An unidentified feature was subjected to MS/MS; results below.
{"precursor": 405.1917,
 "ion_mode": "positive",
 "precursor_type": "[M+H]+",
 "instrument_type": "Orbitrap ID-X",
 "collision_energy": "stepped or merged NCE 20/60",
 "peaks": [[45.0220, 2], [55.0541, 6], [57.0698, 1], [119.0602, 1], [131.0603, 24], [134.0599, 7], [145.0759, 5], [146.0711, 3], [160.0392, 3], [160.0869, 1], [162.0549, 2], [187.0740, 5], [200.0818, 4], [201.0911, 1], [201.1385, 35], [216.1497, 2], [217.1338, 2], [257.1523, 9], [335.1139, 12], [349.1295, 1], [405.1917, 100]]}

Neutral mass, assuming [M+H]+: 405.1917 - 1.0073 = 404.1844 Da.
57 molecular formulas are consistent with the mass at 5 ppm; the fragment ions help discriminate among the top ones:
C13H22F2N10O3 0.0 ppm, 95%
C23H24N4O3 -1.0 ppm, 98%
C14H26FN8O3P -1.3 ppm, 98%
C15H26ClFN8O2 -1.7 ppm, 93%
C16H24N10OS -2.7 ppm, 94%
Candidate C23H24N4O3 preferred (-1.0 ppm, RDBE 14); candidates such as C14H26FN8O3P achieve the same coverage only with more heteroatom kinds.
Assign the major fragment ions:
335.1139 C18H15N4O3+, loss of C5H10
187.0740 C10H9N3O+, loss of C13H16NO2
134.0599 C8H8NO+, loss of C15H17N3O2
131.0603 C8H7N2+, loss of C15H18N2O3
55.0541 C4H7+, loss of C19H18N4O3
The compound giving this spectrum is 4-({3-[4-(4-METHYLPIPERIDIN-1-YL)PHENYL]-1,2,4-OXADIAZOL-5-YL}METHYL)-3,4-DIHYDRO-2H-1,4-BENZOXAZIN-3-ONE, C23H24N4O3, SMILES CC1CCN(c2ccc(-c3noc(CN4C(=O)COc5ccccc54)n3)cc2)CC1.
